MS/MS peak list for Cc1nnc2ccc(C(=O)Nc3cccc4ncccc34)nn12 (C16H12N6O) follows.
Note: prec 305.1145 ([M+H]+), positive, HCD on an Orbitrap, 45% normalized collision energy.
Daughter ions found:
m/z 128.049: 3 C9H6N+ | m/z 135.066: 26 C6H7N4+ | m/z 143.060: 15 C9H7N2+ | m/z 146.060: 6 | m/z 171.055: 100 C10H7N2O+
m/z 305.115: 8 C16H13N6O+
